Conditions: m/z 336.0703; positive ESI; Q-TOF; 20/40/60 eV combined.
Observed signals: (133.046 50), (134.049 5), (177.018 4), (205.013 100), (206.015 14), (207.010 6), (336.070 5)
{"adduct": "[M+H]+", "fragments": "205.013 C11H6FOS+", "formula": "C16H14FNO4S", "rdbe": "10", "groups": "carboxylic acid, amide, benzene ring, morpholine, thiophene, aryl fluoride", "name": "4-[5-(4-fluorophenyl)thiophene-2-carbonyl]morpholine-2-carboxylic acid", "smiles": "O=C(O)C1CN(C(=O)c2ccc(-c3ccc(F)cc3)s2)CCO1"}
